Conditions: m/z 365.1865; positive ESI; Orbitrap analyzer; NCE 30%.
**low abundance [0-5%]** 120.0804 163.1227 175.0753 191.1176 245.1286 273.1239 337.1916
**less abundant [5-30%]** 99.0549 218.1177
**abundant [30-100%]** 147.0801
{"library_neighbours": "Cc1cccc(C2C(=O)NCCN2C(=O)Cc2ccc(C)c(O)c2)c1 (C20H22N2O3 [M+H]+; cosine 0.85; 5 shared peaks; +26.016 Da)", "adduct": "[M+H]+", "neutral_mass": "364.1787", "formula": "C22H24N2O3", "smiles": "COc1ccc2c(c1)C(C(=O)N1CCNC(=O)C1c1ccccc1C)CC2"}
